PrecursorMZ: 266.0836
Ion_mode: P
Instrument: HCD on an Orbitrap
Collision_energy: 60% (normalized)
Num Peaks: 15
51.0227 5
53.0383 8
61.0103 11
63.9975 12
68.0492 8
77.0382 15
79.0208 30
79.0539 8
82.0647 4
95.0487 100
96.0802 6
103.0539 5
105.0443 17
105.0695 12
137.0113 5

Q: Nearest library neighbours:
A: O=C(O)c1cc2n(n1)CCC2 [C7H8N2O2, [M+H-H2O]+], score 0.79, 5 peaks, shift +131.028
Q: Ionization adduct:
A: [M+H-H2O]+
Q: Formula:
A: C13H17NO4S
Q: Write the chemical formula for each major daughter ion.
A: 95.0487 C6H7O+, 79.0539 C6H7+, 77.0382 C6H5+, 68.0492 C4H6N+, 53.0383 C4H5+
Q: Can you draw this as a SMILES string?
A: O=C(O)CC1CCCN(S(=O)(=O)c2ccccc2)C1
Q: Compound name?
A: [1-(Phenylsulfonyl)piperidin-3-yl]acetic acid
